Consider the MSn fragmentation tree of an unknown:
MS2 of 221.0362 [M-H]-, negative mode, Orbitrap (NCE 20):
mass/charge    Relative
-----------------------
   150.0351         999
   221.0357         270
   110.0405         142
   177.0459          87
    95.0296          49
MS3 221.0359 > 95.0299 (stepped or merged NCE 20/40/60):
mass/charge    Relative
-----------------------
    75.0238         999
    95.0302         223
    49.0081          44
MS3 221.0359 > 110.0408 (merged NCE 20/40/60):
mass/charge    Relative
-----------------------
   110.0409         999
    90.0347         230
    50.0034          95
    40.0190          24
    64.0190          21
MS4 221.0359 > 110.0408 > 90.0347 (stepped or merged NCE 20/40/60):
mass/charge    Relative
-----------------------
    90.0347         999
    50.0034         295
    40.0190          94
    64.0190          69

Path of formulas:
C10H6FN2O3- -(C4H2N2O3)-> C6H4F-
What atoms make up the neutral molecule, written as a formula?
C10H7FN2O3
Molecular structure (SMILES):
O=C(O)c1nn(-c2cccc(F)c2)cc1O
